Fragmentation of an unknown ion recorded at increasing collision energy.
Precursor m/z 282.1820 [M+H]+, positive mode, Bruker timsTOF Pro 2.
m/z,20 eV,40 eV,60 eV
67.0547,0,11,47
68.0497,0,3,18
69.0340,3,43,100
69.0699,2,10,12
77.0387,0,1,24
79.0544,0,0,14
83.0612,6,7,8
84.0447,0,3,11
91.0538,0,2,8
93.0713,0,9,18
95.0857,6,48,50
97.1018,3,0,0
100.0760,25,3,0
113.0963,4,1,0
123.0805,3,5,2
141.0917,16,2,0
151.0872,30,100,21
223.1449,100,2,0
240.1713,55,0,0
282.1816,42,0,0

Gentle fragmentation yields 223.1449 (C12H19N2O2+) as the main ion, while stronger fragmentation makes 69.0340 (C4H5O+) the main ion.
- Top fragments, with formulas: 240.1713 C12H22N3O2+, 223.1449 C12H19N2O2+, 151.0872 C8H11N2O+, 100.0760 C5H10NO+, 95.0857 C7H11+, 93.0713 C7H9+, 84.0447 C4H6NO+, 79.0544 C6H7+
- Determine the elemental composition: C14H23N3O3
- Give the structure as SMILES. CC(=O)NC(C)(C)c1noc(C2CCOC2C(C)C)n1
